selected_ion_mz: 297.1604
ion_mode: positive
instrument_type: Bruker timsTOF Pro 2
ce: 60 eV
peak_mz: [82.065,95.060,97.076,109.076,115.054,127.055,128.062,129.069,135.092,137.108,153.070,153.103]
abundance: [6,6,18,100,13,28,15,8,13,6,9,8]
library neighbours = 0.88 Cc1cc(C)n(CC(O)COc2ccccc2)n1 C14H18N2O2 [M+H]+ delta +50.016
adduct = [M+H]+
formula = C18H20N2O2
fragments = 153.103 C8H13N2O+; 153.070 C12H9+; 135.092 C8H11N2+; 128.062 C10H8+; 127.055 C10H7+; 115.054 C9H7+; 109.076 C6H9N2+; 97.076 C5H9N2+
groups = alcohol; benzene ring; pyrazole
smiles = c1cc2ccccc2cc1OCC(O)Cn1nc(C)cc1C
